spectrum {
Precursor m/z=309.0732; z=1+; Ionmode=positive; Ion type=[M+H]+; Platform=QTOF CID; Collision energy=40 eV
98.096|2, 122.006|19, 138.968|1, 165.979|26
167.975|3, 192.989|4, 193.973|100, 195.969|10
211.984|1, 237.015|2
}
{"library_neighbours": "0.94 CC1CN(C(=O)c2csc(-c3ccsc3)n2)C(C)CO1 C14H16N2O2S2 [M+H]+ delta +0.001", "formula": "C14H16N2O2S2", "smiles": "CCC1CN(C(=O)c2csc(-c3ccsc3)n2)CCO1"}
